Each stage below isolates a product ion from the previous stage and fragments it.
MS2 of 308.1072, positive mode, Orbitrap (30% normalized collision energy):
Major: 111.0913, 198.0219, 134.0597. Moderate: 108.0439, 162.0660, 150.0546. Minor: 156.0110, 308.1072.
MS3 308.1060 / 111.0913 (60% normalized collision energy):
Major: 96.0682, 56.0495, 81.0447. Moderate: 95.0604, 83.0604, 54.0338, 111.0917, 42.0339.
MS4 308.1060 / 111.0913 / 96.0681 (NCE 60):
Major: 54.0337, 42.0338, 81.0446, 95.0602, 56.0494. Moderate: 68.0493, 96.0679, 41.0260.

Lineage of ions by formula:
C14H18N3O3S+, minus C8H7NO3S gives C6H11N2+, minus CH3 gives C5H8N2+
So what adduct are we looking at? [M+H]+. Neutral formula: C14H17N3O3S. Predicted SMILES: CCc1nc(C)cn1S(=O)(=O)c1ccc(NC(C)=O)cc1.
